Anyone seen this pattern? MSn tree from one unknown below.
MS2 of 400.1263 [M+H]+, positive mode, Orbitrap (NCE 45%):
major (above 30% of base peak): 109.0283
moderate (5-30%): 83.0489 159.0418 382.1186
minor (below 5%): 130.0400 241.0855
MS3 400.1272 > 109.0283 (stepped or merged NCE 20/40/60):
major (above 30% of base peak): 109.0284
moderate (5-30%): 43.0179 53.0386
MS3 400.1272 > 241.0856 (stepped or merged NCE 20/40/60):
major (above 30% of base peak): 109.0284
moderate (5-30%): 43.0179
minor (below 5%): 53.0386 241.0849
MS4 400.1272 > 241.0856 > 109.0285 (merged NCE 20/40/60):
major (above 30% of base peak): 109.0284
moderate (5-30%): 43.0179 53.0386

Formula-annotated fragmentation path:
C21H17F3N3O2+ -(C15H12F3N3)-> C6H5O2+
C21H17F3N3O2+ -(C8H6F3)-> C13H11N3O2+ -(C7H6N3)-> C6H5O2+
Formula: C21H16F3N3O2
Assigned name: NP-G2-044
Structure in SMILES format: c1(Cn2nc(NC(=O)c3ccoc3C)c3ccccc32)ccc(C(F)(F)F)cc1
